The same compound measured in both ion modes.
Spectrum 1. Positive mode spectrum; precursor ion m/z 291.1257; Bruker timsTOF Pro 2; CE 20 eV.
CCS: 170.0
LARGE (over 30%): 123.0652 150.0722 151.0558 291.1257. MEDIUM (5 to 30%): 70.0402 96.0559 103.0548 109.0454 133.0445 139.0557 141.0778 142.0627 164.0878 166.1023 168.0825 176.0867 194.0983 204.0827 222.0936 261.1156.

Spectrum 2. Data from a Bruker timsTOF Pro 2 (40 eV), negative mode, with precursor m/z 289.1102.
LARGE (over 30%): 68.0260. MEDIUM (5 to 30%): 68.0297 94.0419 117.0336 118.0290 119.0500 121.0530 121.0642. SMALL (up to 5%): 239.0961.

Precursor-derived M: 290.1184 from 291.1257 as [M+H]+, 290.1175 from 289.1102 as [M-H]-.
Q: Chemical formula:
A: C14H15FN4O2
Q: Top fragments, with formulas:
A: from the [M-H]- precursor, 119.0500 C8H7O-; 117.0336 C8H5O-; 68.0260 C2H2N3-
Q: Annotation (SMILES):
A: CC(C(=O)NC1(c2ccccc2F)COC1)n1cncn1
